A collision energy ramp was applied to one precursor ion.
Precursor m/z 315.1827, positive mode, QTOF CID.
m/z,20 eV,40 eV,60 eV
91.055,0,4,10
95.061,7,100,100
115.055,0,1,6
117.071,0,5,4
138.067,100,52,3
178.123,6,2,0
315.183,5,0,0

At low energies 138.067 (C6H8N3O+) dominates the spectrum; 95.061 (C5H7N2+) does so at high energies.
1. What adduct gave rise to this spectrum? [M+H]+
2. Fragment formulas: 138.067 C6H8N3O+; 95.061 C5H7N2+; 91.055 C7H7+
3. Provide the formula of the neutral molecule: C17H22N4O2
4. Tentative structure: Cn1ccnc1CNC(=O)N1CCOC(Cc2ccccc2)C1
